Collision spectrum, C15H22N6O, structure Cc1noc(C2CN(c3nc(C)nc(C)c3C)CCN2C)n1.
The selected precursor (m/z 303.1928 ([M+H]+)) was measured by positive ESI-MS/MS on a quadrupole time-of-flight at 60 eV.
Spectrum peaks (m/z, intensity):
[(80.050, 8) C5H6N+,(82.066, 29) C5H8N+,(97.077, 9) C5H9N2+,(109.077, 22) C6H9N2+,(121.077, 14) C7H9N2+,(123.093, 12) C7H11N2+,(138.104, 21) C7H12N3+,(148.088, 21) C8H10N3+,(150.104, 100) C8H12N3+,(160.088, 9) C9H10N3+,(162.104, 35) C9H12N3+]
CCS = 167.5
